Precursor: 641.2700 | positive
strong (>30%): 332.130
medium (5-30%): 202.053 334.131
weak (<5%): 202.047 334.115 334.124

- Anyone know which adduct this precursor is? [2M+Na]+
- Give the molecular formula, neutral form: C16H23NO3S
- Interpreted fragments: 332.130 C16H23NNaO3S+, 202.053 C8H12NO3S+
- Annotation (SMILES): O=S(=O)(CCC1CCOC1)NC1CCCc2ccccc21
- MS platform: Bruker timsTOF Pro 2
- CE: 40 eV
- Collision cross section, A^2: 238.3
